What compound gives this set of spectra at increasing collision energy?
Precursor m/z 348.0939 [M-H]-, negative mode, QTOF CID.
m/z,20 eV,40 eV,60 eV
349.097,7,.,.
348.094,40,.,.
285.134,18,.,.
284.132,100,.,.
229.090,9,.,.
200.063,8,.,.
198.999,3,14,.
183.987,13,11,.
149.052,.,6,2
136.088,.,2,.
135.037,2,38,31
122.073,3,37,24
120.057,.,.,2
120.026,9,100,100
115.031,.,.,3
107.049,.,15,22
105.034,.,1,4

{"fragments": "198.999 C7H4FN2O2S-, 122.073 C6H8N3-, 120.026 C7H3FN-", "formula": "C15H16FN5O2S", "smiles": "CN1CCN(S(=O)(=O)c2ccc(F)cc2C#N)CC1c1ncc[nH]1"}
